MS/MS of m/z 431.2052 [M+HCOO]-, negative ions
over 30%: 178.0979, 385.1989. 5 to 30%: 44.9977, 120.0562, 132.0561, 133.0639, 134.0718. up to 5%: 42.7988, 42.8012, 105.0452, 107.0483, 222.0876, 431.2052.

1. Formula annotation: C19H26N6O3
2. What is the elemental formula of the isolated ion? C20H27N6O5-
3. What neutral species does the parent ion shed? CH2O2 (formic acid from the adduct) to 385.1989
4. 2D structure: Cn1cc(C2OCCCC2NC(=O)Nc2ccc(N3CCOCC3)nc2)cn1
5. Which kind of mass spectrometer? Orbitrap ID-X
6. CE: stepped or merged NCE 15/20/60
